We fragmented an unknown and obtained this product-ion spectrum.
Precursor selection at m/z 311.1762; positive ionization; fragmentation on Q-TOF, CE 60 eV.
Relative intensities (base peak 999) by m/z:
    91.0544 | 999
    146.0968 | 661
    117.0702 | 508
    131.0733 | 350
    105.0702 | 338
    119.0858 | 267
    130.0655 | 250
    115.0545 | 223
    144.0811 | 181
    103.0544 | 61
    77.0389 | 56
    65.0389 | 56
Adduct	[M+H]+
Formula	C19H22N2O2
Smiles	COc1ccccc1CNC(=O)CN1CCc2ccccc2C1
